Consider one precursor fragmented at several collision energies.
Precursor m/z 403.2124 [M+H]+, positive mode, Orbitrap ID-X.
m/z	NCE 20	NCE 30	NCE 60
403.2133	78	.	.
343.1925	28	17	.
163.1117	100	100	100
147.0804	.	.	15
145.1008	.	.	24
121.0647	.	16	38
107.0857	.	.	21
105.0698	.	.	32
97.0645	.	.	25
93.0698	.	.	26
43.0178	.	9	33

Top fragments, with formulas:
343.1925 C21H27O4+, 163.1117 C11H15O+, 147.0804 C10H11O+, 145.1008 C11H13+, 121.0647 C8H9O+, 107.0857 C8H11+, 105.0698 C8H9+, 97.0645 C6H9O+
Composition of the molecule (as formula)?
C23H30O6
Any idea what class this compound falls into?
Lipids and lipid-like molecules > Steroids and steroid derivatives > Pregnane steroids
Compound:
Cortisone acetate
Connectivity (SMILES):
CC(=O)OCC(=O)C1(O)CCC2C3CCC4=CC(=O)CCC4(C)C3C(=O)CC21C
